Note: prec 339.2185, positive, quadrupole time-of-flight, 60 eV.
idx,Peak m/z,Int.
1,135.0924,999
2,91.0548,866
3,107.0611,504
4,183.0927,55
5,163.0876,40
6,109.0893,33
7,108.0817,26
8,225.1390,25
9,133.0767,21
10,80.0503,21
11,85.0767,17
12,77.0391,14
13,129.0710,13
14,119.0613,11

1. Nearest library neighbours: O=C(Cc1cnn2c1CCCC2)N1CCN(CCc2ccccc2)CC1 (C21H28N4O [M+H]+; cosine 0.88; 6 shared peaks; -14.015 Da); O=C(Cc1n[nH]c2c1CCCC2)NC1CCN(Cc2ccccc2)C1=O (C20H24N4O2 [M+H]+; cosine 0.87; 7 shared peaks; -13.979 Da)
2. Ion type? [M+H]+
3. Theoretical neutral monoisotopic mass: 338.2107
4. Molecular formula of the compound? C20H26N4O
5. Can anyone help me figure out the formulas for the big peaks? 183.0927 C12H11N2+; 163.0876 C9H11N2O+; 135.0924 C8H11N2+; 107.0611 C6H7N2+; 91.0548 C7H7+
6. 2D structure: O=C(Cc1cnn2c1CCCC2)N1CCN(Cc2ccccc2)CC1
